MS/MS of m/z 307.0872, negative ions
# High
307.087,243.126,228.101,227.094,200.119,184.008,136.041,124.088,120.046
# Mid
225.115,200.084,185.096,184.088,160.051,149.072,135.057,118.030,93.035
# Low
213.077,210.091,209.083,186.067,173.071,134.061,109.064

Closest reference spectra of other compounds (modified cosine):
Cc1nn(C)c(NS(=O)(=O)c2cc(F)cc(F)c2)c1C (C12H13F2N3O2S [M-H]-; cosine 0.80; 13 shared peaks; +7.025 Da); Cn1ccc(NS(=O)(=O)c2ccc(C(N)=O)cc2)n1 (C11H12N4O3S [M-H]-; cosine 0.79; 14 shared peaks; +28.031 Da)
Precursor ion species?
[M-H]-
Exact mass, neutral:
308.0943
Possible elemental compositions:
C13H16N4O3S (+0.5 ppm), C9H15F2N6O2P (-5.6 ppm), C13H19ClF2N2S (+6.2 ppm), C12H19Cl2FN4 (-8.5 ppm); 56 CHNOPSFCl formulas within 10 ppm
MolecularFormula:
C13H16N4O3S
Assigned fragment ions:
184.008 C7H6NO3S-; 124.088 C6H10N3-; 120.046 C7H6NO-
Proper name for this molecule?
4-[(1,3,4-trimethyl-1H-pyrazol-5-yl)sulfamoyl]benzamide
Inferred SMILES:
c1(C)c(C)nn(C)c1NS(=O)(=O)c1ccc(C(N)=O)cc1
MS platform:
Bruker timsTOF Pro 2
Which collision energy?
40 eV
CCS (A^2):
169.8
